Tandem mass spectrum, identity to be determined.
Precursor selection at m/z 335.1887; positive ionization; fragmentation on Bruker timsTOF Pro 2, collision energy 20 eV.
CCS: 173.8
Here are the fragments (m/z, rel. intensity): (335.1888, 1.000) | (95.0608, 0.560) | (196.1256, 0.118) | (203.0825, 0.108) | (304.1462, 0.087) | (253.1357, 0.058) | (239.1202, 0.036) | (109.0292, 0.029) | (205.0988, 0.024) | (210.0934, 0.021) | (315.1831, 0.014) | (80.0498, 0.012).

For [M+H]+ the neutral molecule weighs 335.1887 - 1.0073 = 334.1814.
Formula: C17H23FN4O2, +2.8 ppm, RDBE 8 (one of 30 candidates at 10 ppm).
Working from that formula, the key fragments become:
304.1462 C16H19FN3O2+, loss of methylamine (CH5N)
253.1357 C13H18FN2O2+, loss of C4H6N2
203.0825 C11H11N2O2+, loss of C6H13FN2
196.1256 C10H15FN3+, loss of C7H9NO2
95.0608 C5H7N2+, loss of C12H17FN2O2
Structural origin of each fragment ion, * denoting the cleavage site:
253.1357 *CN1CC(F)CC1CN(C)C(=O)c1ccoc1C
196.1256 *CC1CC(F)CN1Cc1ccnn1C
95.0608 *Cc1ccnn1C
Confirmed: Cc1occc1C(=O)N(C)CC1CC(F)CN1Cc1ccnn1C (C17H23FN4O2).
